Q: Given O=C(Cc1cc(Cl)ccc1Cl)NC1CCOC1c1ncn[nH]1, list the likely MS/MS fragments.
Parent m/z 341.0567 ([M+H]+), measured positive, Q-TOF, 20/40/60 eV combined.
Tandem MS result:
|Ion m/z|RelativeIntensity|
|-----|-----|
|155.094|100|
|341.057|75|
|158.977|67|
|137.083|38|
|125.083|14|
|110.072|13|
|138.071|11|
|323.047|9|
|123.001|5|
|120.056|4|
|84.056|4|
|86.061|3|
|82.040|2|
|96.057|2|
|305.036|2|
